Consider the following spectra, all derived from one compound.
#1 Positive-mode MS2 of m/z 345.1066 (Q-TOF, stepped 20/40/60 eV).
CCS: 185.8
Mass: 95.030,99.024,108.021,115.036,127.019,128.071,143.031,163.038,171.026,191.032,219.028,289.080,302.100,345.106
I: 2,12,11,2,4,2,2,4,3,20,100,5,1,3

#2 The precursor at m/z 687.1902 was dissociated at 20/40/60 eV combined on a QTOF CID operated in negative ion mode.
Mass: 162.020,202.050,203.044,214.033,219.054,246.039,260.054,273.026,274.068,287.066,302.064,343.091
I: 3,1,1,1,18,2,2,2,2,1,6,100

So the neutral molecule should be 344.0993 from 345.1066 as [M+H]+, 344.0987 from 687.1902 as [2M-H]-.
formula: C15H15F3N2O4
fragments: from the [2M-H]- precursor, 343.091 C15H14F3N2O4-
smiles: CCc1onc(C)c1NC(=O)c1cc(O)cc(OCC(F)(F)F)c1
